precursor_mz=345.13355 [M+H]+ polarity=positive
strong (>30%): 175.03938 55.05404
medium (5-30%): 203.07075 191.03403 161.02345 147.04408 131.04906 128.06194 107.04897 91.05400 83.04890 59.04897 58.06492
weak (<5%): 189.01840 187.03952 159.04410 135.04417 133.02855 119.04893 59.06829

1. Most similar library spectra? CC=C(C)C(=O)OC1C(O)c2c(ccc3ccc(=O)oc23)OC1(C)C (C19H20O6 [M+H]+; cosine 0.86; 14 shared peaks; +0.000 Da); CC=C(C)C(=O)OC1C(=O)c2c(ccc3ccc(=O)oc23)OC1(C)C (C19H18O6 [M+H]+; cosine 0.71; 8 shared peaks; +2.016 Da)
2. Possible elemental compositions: C19H20O6 (+0.8 ppm), C17H22F2O3S (+1.5 ppm), C14H21ClN4O4 (+3.3 ppm), C13H21N4O5P (+3.8 ppm); 38 CHNOPSFCl formulas within 5 ppm
3. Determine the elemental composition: C19H20O6
4. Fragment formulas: 175.03938 C10H7O3+; 147.04408 C9H7O2+; 107.04897 C7H7O+; 83.04890 C5H7O+; 55.05404 C4H7+
5. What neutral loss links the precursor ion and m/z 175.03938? C9H14O3
6. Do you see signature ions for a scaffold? 91.05400 = benzyl/tropylium
7. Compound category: Pyranocoumarins
8. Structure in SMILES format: o1c(=O)ccc2ccc3c(c12)C(OC(=O)C(C)=CC)C(O)C(C)(C)O3
9. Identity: Qianhucoumarin A
10. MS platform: Orbitrap ID-X
11. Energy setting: NCE 60%
